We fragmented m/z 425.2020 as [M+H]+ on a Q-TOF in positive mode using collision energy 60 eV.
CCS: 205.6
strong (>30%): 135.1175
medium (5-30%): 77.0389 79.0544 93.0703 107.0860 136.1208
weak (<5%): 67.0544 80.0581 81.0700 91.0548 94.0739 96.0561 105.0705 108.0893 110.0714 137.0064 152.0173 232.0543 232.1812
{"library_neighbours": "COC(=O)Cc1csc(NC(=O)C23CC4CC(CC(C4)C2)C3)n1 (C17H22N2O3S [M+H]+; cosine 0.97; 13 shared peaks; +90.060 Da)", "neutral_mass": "424.1933", "formula": "C23H28N4O2S", "fragments": "135.1175 C10H15+, 107.0860 C8H11+, 93.0703 C7H9+", "smiles": "Cn1ccc(NC(=O)c2ccccc2SCC(=O)NC23CC4CC(CC(C4)C2)C3)n1"}
